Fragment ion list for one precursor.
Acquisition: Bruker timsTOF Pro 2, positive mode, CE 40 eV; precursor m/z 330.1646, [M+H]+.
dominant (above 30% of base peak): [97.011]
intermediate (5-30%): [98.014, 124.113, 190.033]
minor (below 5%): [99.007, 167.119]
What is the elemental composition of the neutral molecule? C18H23N3OS. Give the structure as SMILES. N(C(=O)c1cccn1Cc1cccs1)C1CN(C2CC2)CC1C.
